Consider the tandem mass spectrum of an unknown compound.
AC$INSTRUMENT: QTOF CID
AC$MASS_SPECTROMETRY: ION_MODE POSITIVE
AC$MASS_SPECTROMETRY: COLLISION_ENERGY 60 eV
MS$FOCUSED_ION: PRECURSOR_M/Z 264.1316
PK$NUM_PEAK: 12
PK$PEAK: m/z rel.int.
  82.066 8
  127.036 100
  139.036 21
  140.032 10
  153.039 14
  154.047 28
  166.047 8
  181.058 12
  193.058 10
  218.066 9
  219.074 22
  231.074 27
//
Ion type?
[M+H]+
Best-fit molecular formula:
C14H15F2N3
Predicted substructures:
secondary amine; benzene ring; piperidine; imidazole; aryl fluoride
Candidate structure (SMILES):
Fc1ccc(-c2cnc(C3CCNCC3)[nH]2)cc1F
